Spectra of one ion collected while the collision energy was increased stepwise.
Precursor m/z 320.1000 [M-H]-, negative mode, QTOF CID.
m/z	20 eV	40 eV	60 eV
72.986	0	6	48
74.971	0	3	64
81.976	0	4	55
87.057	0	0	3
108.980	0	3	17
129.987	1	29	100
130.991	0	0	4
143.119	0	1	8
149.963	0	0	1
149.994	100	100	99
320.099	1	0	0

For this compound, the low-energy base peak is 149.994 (C3H2F2N3S-) and the high-energy base peak is 129.987 (C3HFN3S-).
{"fragments": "149.994 C3H2F2N3S-; 129.987 C3HFN3S-", "formula": "C11H17F2N5O2S", "smiles": "CC(NC(=O)Nc1nnc(C(F)F)s1)C(=O)NC(C)(C)C"}
